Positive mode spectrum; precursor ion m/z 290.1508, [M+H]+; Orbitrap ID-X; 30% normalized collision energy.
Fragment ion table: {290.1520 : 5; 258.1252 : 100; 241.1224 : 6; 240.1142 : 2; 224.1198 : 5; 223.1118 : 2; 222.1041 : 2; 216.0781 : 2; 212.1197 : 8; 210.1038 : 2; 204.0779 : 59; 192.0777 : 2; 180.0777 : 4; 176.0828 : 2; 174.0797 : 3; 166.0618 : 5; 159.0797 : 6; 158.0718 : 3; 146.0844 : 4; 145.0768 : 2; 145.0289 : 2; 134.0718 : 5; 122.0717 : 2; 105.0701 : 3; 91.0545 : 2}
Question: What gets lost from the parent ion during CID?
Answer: CH4O (methanol) to 258.1252
Question: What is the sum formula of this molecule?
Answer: C15H19N3O3
Question: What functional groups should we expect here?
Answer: methoxy, aniline nitrogen, nitro, pyridine, pyrrolidine
Question: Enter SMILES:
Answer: COC1C2CC3CN(c4ncc(C)cc4[N+](=O)[O-])C1C3C2
